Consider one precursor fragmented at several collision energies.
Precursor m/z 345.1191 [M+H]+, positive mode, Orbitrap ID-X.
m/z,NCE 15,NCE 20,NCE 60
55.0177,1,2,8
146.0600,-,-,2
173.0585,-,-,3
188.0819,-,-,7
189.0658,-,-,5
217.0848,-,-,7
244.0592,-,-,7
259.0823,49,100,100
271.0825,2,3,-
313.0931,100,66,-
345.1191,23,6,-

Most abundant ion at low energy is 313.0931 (C15H13N4O4+); at high energy it is 259.0823 (C12H11N4O3+).
FRAGMENTS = 313.0931 C15H13N4O4+, 259.0823 C12H11N4O3+
FORMULA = C16H16N4O5
SMILES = COC(=O)CCn1nc2c(=O)n(-c3ccc(OC)cc3)ccn2c1=O
